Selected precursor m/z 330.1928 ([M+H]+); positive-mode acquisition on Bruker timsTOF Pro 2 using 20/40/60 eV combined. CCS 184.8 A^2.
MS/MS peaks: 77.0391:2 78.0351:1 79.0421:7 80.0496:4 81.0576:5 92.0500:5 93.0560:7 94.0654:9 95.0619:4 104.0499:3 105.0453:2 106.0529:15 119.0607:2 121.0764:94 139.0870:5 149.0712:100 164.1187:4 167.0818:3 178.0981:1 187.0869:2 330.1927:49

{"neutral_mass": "329.1852", "precursor_ion": "C17H24N5O2+", "fragments": "149.0712 C8H9N2O+; 121.0764 C7H9N2+; 106.0529 C6H6N2+", "formula": "C17H23N5O2", "rdbe": "9", "groups": "amide; alcohol; aniline nitrogen; pyridine; pyrrolidine; pyrazole", "name": "[(3S,4R)-1-[5-(dimethylamino)pyridine-2-carbonyl]-4-(1-methyl-1H-pyrazol-4-yl)pyrrolidin-3-yl]methanol", "smiles": "c1nn(C)cc1C1CN(C(=O)c2ccc(N(C)C)cn2)CC1CO"}
